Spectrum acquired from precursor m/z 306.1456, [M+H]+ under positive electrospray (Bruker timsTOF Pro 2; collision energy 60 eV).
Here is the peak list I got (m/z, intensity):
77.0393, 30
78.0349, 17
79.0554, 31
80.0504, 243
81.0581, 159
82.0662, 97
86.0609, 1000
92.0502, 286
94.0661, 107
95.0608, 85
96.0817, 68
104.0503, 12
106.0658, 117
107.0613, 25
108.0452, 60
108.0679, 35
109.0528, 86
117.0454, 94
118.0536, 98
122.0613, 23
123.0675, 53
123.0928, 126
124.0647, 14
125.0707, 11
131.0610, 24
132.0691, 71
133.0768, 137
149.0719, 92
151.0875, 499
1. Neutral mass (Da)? 305.1376
2. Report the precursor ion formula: C15H20N3O4+
3. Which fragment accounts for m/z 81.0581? C5H7N+
4. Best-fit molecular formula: C15H19N3O4
5. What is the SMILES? CC(=O)N1CCOC(C(=O)N2CCOc3ncc(C)cc32)C1
